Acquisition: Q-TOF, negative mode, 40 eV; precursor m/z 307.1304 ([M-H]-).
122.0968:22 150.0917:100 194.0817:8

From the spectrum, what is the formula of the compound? C15H20N2O5. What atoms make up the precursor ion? C15H19N2O5-. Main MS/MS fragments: 150.0917 C9H12NO-; 122.0968 C8H12N-. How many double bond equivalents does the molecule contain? 7. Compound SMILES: O=C(c1cc(O)nc(CC(C)C)c1)N1CCOCC1C(=O)O. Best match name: 4-[2-hydroxy-6-(2-methylpropyl)pyridine-4-carbonyl]morpholine-3-carboxylic acid.
